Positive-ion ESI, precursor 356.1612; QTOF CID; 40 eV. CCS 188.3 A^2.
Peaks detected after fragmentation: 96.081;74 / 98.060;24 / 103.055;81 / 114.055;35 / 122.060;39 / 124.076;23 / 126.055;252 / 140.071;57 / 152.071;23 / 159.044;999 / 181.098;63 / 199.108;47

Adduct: [M+H]+
Formula: C19H21N3O4
Groups: amide; lactam; benzene ring; furan
Smiles: c1(C)cccc2cc(C(=O)N3CC(N4CC(C(=O)NC)CC4=O)C3)oc12
